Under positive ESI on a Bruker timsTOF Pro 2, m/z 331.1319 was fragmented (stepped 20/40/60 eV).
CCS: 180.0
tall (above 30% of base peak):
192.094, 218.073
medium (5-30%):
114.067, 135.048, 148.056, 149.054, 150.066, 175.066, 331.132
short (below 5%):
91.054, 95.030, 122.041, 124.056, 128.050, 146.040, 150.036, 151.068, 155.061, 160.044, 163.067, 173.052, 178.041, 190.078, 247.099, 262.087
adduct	[M+H]+
formula	C15H15FN6O2
smiles	Cc1nc(CNC(=O)Nc2cc(C)n(-c3cccc(F)c3)n2)no1
